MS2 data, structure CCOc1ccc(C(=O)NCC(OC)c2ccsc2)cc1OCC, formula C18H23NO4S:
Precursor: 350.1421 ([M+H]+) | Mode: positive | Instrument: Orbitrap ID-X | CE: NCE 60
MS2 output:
- > 30 %: 137.0230, 165.0544 [C9H9O3+]
- 5–30 %: 193.0857 [C11H13O3+]
- ≤ 5 %: 127.0386, 81.0331
